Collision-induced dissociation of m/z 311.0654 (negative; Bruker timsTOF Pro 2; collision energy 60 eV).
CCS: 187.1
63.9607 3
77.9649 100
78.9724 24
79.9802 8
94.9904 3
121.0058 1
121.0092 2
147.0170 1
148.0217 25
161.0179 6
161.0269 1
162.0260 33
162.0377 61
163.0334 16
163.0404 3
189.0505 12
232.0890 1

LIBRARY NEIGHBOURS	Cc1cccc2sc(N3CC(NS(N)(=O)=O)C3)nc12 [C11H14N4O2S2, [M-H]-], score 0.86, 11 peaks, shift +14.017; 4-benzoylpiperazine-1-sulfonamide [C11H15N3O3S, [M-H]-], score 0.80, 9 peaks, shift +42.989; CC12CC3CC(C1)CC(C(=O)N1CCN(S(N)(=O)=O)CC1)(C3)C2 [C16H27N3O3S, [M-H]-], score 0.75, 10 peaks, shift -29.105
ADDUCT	[M-H]-
FORMULA	C12H16N4O2S2
NAME	4-(4-methyl-1,3-benzothiazol-2-yl)piperazine-1-sulfonamide
SMILES	Cc1cccc2sc(N3CCN(S(N)(=O)=O)CC3)nc12
